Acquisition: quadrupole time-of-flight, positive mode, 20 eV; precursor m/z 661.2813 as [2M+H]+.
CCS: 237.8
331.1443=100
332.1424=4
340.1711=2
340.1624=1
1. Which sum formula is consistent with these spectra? C13H22N4O4S
